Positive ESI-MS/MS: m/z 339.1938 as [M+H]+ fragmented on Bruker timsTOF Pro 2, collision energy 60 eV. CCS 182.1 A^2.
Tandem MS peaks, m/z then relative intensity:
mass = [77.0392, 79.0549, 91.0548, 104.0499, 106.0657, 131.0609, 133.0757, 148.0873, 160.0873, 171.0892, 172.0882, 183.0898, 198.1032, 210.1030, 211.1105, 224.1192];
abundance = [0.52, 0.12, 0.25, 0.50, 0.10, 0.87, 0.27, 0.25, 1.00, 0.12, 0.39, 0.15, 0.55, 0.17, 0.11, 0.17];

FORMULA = C18H22N6O
SMILES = Cc1cc(C)c(C#N)c(N2CCC(C3CC3)C2c2n[nH]c(=O)n2C)n1
